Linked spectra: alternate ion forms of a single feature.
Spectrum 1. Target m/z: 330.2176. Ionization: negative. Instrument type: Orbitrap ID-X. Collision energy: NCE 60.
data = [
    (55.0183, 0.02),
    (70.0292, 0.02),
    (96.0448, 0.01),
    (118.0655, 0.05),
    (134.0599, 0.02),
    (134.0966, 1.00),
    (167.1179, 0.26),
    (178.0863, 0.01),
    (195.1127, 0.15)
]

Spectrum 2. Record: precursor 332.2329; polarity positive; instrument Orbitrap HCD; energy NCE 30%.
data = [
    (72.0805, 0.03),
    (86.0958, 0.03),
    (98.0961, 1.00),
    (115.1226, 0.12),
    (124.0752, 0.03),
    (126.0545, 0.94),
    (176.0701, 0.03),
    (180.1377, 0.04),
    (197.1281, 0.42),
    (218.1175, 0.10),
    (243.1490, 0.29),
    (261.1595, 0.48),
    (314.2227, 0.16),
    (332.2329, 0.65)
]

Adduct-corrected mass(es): 331.2249 from 330.2176 as [M-H]-, 331.2256 from 332.2329 as [M+H]+.
Q: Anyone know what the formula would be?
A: C19H29N3O2
Q: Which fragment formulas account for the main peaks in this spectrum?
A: from the [M-H]- precursor, 195.1127 C10H15N2O2-; 167.1179 C9H15N2O-; 134.0966 C9H12N-; 118.0655 C8H8N-
Q: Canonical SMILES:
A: CC(C)c1ccc(NC(=O)CCC(=O)NCCN2CCCC2)cc1
Q: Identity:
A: N~1~-(4-isopropylphenyl)-N~4~-[2-(1-pyrrolidinyl)ethyl]succinamide
